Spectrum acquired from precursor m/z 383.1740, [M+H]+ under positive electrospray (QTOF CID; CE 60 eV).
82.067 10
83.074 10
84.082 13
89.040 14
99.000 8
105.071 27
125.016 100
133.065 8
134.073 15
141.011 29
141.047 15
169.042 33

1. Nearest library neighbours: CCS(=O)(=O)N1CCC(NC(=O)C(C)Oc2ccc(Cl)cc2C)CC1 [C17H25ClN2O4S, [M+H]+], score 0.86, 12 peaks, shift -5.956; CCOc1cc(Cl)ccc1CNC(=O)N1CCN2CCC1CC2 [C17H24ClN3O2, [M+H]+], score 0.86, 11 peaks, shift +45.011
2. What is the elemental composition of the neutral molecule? C19H27ClN2O4
3. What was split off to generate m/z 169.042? C10H18N2O3
4. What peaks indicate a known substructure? 125.016 = chlorobenzyl; 84.082 = tetrahydropyridinium (piperidine type)
5. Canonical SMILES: CCN(CC(=O)O)C1CCN(C(=O)C(C)Oc2ccc(Cl)cc2C)CC1
